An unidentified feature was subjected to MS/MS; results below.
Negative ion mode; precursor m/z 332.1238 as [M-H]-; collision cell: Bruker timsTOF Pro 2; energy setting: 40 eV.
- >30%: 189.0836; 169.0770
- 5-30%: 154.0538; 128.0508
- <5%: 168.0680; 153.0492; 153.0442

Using [M-H]-, the arithmetic 332.1238 + 1.0073 gives 333.1311 Da for M.
Candidates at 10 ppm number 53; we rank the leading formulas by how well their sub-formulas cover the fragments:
C17H20FN3OS -0.1 ppm, 100%
C10H17F2N9S +4.5 ppm, 100%
C17H17F2N3O2 +6.6 ppm, 100%
No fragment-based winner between C17H20FN3OS and C10H17F2N9S; C17H20FN3OS is assigned (-0.1 ppm, RDBE 9).
Going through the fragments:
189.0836 C11H10FN2-, loss of C6H9NOS
169.0770 C11H9N2-, loss of C6H10FNOS
154.0538 C10H6N2-, loss of C7H13FNOS
153.0442 C10H5N2-, loss of C7H14FNOS
Interpreted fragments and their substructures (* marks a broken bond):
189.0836 *c1ccc(-n2nc(C)cc2C)c(F)c1
169.0770 *c1ccc(-n2nc(C)cc2C)c(*)c1
Taken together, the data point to Cc1cc(C)n(-c2ccc(C(=O)NC3CCSCC3)cc2F)n1 (C17H20FN3OS).
